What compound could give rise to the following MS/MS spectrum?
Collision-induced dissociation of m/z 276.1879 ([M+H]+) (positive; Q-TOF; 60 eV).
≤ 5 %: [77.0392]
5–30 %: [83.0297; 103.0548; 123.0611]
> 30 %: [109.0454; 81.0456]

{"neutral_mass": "275.1798", "precursor_ion": "C16H23FN3+", "fragments": "109.0454 C7H6F+, 103.0548 C8H7+, 81.0456 C4H5N2+", "diagnostic_ions": "109.0454 = fluorobenzyl, 77.0392 = phenyl", "formula": "C16H22FN3", "rdbe": "7", "groups": "secondary amine, benzene ring, imidazole, aryl fluoride", "smiles": "CC(C)(C)CC(NCc1ncc[nH]1)c1ccc(F)cc1"}
